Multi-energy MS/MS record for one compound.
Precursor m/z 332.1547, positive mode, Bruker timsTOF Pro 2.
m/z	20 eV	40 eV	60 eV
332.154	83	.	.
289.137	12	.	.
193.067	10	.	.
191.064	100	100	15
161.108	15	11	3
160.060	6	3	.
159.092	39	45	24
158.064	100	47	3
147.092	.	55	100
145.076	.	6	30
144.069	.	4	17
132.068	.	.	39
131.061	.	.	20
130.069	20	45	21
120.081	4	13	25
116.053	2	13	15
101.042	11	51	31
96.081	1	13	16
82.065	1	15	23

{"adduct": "[M+H]+", "fragments": "158.064 C7H12NOS+, 130.069 C6H12NS+, 116.053 C5H10NS+, 101.042 C5H9S+, 96.081 C6H10N+, 82.065 C5H8N+", "formula": "C16H21N5OS", "smiles": "Cc1cccc(C)c1-n1nnnc1CSC1CCCCNC1=O", "name": "3-({[1-(2,6-dimethylphenyl)-1H-1,2,3,4-tetrazol-5-yl]methyl}sulfanyl)azepan-2-one"}
